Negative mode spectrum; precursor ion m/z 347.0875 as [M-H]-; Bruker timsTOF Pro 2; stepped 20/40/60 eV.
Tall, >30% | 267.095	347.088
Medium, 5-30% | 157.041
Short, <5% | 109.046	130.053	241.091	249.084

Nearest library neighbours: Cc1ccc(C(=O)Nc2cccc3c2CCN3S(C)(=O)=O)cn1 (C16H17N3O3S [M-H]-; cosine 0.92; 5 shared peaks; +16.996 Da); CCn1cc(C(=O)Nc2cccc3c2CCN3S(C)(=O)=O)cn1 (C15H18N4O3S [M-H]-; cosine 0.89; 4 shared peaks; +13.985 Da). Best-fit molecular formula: C17H17FN2O3S. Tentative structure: Cc1cc(C(=O)Nc2cccc3c2CCN3S(C)(=O)=O)ccc1F.
